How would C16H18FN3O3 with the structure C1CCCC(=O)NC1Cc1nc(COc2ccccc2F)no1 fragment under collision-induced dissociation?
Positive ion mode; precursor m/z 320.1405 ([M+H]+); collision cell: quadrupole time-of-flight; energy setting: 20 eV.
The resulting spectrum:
≤ 5 %: m/z 69.070; 120.045
5–30 %: m/z 84.081; 148.040; 167.063; 189.067; 209.073
> 30 %: m/z 112.076; 320.141
CCS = 167.7
